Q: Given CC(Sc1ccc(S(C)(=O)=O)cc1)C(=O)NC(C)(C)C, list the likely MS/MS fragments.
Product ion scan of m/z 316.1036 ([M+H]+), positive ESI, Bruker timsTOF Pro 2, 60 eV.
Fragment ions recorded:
above 30% of base peak at m/z 135.027 [C8H7S+].
5-30% at m/z 91.055	125.006 [C6H5OS+]	97.011 [C5H5S+].
below 5% at m/z 121.011	103.055	134.019 [C8H6S+].
CCS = 187.8
